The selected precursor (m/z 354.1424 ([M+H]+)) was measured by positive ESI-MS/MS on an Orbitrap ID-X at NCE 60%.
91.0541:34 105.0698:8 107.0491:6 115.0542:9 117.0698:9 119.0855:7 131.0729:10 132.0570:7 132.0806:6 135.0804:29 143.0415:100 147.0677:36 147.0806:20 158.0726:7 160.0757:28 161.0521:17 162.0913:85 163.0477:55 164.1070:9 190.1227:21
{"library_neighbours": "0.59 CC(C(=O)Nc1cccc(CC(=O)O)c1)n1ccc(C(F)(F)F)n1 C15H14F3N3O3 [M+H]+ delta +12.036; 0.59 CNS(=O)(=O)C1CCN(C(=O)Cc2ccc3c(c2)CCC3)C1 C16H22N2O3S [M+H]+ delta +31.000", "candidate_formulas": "C17H18F3N3O2 (0.0 ppm), C9H20ClF4N7O (-0.8 ppm), C18H22F2NO2P (-1.4 ppm), C15H23N5OS2 (+2.0 ppm); 33 CHNOPSFCl formulas within 5 ppm", "formula": "C17H18F3N3O2", "smiles": "COc1cccc2c1CN(C(=O)C(C)n1ccc(C(F)(F)F)n1)CC2"}
